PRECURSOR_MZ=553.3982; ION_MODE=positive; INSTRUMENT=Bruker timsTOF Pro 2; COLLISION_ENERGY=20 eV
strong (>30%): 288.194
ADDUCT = [2M+Na]+
FORMULA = C16H27NO2
FRAGMENTS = 288.194 C16H27NNaO2+
